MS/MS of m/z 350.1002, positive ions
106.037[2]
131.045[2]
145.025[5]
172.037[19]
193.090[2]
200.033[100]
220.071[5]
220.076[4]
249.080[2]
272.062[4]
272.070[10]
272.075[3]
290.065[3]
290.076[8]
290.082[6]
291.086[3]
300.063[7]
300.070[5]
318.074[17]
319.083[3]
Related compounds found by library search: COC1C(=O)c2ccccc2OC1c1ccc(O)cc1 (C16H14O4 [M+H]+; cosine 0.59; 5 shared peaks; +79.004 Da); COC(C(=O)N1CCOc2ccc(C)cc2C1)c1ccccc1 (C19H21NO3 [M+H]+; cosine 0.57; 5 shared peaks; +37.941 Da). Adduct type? [M+H]+. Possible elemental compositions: C18H14F3NO3 (+1.0 ppm), C12H16FN3O8 (+2.2 ppm), C20H15NO5 (-6.0 ppm), C15H18F3NO3S (-8.7 ppm); 95 CHNOPSFCl formulas within 10 ppm. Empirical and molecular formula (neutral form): C18H14F3NO3. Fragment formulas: 319.083 C17H12F3NO2+, 318.074 C17H11F3NO2+, 300.063 C17H9F3NO+, 290.082 C18H12NO3+, 220.076 C15H10NO+, 172.037 C8H5F3N+, 145.025 C7H4F3+. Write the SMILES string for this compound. c1cc(C(F)(F)F)ccc1NC(=O)c1oc2ccccc2c1COC. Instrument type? Bruker timsTOF Pro 2. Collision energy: 40 eV. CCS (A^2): 179.3.
